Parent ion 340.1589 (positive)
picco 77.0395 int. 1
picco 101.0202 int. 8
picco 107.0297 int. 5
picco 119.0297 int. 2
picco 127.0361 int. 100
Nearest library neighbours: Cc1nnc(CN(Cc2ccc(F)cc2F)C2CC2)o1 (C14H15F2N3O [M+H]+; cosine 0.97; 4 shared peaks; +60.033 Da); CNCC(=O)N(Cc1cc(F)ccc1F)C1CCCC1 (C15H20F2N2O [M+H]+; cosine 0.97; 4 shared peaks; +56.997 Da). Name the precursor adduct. [M+H]+. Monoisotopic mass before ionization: 339.1507. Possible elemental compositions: C15H19F2N5O2 (+2.8 ppm), C13H25NO9 (-3.9 ppm), C9H22ClN9O3 (-5.3 ppm), C17H26ClN3S (-5.8 ppm), C12H23F2N5O2S (-7.2 ppm); 40 CHNOPSFCl formulas within 10 ppm. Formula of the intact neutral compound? C15H19F2N5O2. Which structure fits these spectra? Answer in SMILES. COCC1(C)CN(c2nnnn2Cc2ccc(F)c(F)c2)CCO1. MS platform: Bruker timsTOF Pro 2. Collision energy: 60 eV.
